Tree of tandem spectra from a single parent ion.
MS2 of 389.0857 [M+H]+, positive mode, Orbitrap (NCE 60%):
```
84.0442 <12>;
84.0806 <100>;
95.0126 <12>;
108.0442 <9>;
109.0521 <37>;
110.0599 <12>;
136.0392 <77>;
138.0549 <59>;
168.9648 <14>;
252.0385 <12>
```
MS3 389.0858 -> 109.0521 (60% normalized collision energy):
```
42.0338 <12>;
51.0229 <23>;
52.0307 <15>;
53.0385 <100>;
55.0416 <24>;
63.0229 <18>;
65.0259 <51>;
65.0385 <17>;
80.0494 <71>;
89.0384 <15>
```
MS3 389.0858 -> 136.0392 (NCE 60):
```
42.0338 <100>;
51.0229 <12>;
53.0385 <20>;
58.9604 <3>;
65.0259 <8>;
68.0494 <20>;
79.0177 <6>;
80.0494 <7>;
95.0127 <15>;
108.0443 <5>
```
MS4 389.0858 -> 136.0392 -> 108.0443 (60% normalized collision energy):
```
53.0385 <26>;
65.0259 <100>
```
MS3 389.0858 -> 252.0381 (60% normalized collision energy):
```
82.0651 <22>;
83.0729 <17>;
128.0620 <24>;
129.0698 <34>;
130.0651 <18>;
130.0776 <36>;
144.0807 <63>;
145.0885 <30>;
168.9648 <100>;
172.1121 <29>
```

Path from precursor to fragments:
C19H22BrN2O2+ -(C13H15BrNO)-> C6H7NO+
C19H22BrN2O2+ -(C12H16BrN)-> C7H6NO2+ -(CO)-> C6H6NO+
C19H22BrN2O2+ -(C7H7NO2)-> C12H15BrN+
Formula: C19H21BrN2O2. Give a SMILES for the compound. Cn1cc(C(=O)N2CCCCC2Cc2ccccc2Br)ccc1=O.
